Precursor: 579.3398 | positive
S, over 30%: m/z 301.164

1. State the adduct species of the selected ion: [2M+Na]+
2. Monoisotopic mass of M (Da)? 278.1743
3. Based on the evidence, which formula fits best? C14H22N4O2
4. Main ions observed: 301.164 C14H22N4NaO2+
5. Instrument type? Bruker timsTOF Pro 2
6. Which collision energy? 20/40/60 eV combined
7. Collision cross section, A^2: 236.7
